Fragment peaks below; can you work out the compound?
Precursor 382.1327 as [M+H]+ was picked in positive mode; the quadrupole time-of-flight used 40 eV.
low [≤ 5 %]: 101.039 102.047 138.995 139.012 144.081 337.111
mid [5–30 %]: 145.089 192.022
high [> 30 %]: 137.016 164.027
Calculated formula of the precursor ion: C21H21ClN3O2+. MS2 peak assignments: 192.022 C10H7ClNO+, 164.027 C9H7ClN+, 145.089 C10H11N+, 144.081 C10H10N+, 102.047 C8H6+. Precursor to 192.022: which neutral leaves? C11H14N2O. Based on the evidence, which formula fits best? C21H20ClN3O2. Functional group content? amide, tertiary amine, benzene ring, pyrrolidine, aryl chloride. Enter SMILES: NC(=O)C1(c2ccccc2)CCN(Cc2coc(-c3ccc(Cl)cc3)n2)C1. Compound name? 1-{[2-(4-chlorophenyl)-1,3-oxazol-4-yl]methyl}-3-phenylpyrrolidine-3-carboxamide.
